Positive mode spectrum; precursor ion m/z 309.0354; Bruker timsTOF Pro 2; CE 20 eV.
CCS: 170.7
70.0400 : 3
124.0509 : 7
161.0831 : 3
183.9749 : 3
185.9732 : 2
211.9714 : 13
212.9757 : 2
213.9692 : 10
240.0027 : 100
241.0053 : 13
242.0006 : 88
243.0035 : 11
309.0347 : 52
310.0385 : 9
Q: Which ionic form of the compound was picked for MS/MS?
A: [M+H]+
Q: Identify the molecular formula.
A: C12H13BrN4O
Q: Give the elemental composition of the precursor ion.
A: C12H14BrN4O+
Q: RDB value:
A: 8
Q: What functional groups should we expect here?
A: amide, benzene ring, aryl bromide
Q: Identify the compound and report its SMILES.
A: Cc1cc(NC(=O)CCn2cncn2)ccc1Br
Q: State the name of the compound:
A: N-(4-bromo-3-methylphenyl)-3-(1H-1,2,4-triazol-1-yl)propanamide
